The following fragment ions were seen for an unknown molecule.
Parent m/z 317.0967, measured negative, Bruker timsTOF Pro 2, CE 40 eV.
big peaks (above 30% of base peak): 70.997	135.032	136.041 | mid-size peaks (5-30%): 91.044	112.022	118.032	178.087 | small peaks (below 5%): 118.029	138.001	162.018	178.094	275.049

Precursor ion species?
[M-H]-
Assigned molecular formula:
C16H18N2O3S
Suggested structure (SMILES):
Cc1nc(CC(=O)Nc2ccc(C(=O)OC(C)C)cc2)cs1
